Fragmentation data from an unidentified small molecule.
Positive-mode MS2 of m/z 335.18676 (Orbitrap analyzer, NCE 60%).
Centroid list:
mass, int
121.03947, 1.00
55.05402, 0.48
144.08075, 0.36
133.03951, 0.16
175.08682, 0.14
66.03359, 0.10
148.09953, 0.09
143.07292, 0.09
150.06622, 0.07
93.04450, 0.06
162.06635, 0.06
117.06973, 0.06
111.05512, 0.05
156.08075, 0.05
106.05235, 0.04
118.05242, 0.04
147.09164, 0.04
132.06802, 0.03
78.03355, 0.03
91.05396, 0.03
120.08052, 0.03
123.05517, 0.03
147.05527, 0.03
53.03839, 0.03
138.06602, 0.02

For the [M+H]+ case the neutral comes to 335.18676 - 1.0073 = 334.1795 Da.
16 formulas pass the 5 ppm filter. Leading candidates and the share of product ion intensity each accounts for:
C20H22N4O +0.4 ppm, 100%
C10H20F2N10O +1.6 ppm, 76%
C17H23FN4O2 -3.1 ppm, 100%
C18H27N2O2P -4.6 ppm, 95%
Equal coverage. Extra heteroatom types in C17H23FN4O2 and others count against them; C20H22N4O stands (+0.4 ppm, RDBE 12).
Main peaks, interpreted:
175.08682 C10H11N2O+, loss of C10H12N2
148.09953 C9H12N2+, loss of C11H11N2O
144.08075 C10H10N+, loss of C10H13N3O
143.07292 C10H9N+, loss of C10H14N3O
133.03951 C7H5N2O+, loss of C13H18N2
121.03947 C6H5N2O+, loss of C14H18N2
55.05402 C4H7+, loss of C16H16N4O
Likely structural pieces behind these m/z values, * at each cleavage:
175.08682 *C(=O)c1ccc(NCC2CC2)nc1
148.09953 *c1ccc(NCC2CC2)nc1
144.08075 *CCc1c[nH]c2ccccc12
143.07292 *CCc1c[nH]c2ccccc12
Confirmed: c1cccc2[nH]cc(CCNC(=O)c3ccc(NCC4CC4)nc3)c12 (C20H22N4O).
